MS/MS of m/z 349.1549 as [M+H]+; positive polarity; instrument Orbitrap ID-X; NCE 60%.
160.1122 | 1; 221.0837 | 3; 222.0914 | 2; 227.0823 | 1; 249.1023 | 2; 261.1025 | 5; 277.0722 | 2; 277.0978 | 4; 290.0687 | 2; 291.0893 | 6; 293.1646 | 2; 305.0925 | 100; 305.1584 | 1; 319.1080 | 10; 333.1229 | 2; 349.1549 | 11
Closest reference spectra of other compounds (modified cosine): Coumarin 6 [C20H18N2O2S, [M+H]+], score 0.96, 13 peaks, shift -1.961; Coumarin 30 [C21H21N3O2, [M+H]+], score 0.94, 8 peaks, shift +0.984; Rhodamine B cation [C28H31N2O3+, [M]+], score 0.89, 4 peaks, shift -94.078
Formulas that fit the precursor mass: C13H22ClFN6O2 (-0.2 ppm), C12H22FN6O3P (+0.3 ppm), C21H20N2O3 (+0.7 ppm), C19H22F2N2S (+1.3 ppm), C9H23F2N6O4P (-2.9 ppm); 33 CHNOPSFCl formulas within 5 ppm
MolecularFormula: C21H20N2O3
Parent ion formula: C21H21N2O3+
What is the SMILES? CCN(CC)c1ccc2cc(-c3nc4cc(C)ccc4o3)c(=O)oc2c1
